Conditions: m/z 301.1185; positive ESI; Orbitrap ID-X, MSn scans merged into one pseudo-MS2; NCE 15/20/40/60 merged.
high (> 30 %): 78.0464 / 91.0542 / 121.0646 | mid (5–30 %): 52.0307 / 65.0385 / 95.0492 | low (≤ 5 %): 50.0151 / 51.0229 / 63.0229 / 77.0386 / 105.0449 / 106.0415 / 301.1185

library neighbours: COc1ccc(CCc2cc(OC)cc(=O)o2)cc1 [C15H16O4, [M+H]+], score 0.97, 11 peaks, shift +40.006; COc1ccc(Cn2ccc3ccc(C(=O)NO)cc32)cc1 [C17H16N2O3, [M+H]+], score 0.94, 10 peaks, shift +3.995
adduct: [M+H]+
formula: C16H16N2O4
fragments: 121.0646 C8H9O+, 91.0542 C7H7+, 78.0464 C6H6+
diagnostic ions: 91.0542 = benzyl/tropylium; 77.0386 = phenyl
smiles: COc1cccc(CN(C)C(=O)c2ccc(C(=O)O)cn2)c1
